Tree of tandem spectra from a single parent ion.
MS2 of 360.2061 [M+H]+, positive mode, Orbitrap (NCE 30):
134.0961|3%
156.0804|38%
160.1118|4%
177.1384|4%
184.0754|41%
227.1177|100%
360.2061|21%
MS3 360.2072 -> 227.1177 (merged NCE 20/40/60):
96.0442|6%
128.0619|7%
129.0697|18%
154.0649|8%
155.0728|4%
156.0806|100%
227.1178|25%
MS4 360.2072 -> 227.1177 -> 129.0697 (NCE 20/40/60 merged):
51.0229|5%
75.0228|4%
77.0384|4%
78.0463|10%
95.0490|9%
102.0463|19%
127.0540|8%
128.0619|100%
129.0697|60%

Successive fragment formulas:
C23H26N3O+ -(C9H11N)-> C14H15N2O+ -(C4H6N2O)-> C10H9+
formula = C23H25N3O
smiles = O=C(Cc1cccn1-c1ccccc1)NCCN1CCc2ccccc2C1
name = 2-(1-PHENYL-1H-PYRROL-2-YL)-N-[2-(1,2,3,4-TETRAHYDROISOQUINOLIN-2-YL)ETHYL]ACETAMIDE
